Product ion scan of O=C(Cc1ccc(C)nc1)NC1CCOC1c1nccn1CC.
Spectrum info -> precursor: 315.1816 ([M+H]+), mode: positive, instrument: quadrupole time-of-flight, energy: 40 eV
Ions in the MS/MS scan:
+++, 30-100%	164.1187 [C9H14N3+], 134.0605 [C8H8NO+]
++, 5-30%	182.1294 [C9H16N3O+], 152.1191 [C8H14N3+], 137.1081 [C8H13N2+], 137.0717 [C7H9N2O+], 106.0660 [C7H8N+]
+, 0-5%	208.1089 [C10H14N3O2+], 190.0979 [C10H12N3O+], 135.0921 [C8H11N2+], 123.0924 [C7H11N2+], 111.0922 [C6H11N2+], 109.0766 [C6H9N2+], 97.0767 [C5H9N2+], 79.0551, 77.0396 [C6H5+]
